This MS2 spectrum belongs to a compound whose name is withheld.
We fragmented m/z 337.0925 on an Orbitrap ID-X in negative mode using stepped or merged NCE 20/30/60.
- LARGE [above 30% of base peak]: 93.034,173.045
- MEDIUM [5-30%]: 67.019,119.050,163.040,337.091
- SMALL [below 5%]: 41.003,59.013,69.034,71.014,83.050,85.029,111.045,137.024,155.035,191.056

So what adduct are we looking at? [M-H]-. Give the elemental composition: C16H18O8. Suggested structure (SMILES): O=C(C=Cc1ccc(O)cc1)OC1C(O)CC(O)(C(=O)O)CC1O. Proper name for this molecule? 4-p-Coumaroylquinic acid.
